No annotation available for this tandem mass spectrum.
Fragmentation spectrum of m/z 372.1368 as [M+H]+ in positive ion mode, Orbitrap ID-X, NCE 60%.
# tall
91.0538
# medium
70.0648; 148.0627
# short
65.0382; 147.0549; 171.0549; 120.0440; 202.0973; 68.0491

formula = C19H21N3O3S
smiles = C1CN(c2nc3ccccc3o2)CC1N(C)S(=O)(=O)Cc1ccccc1
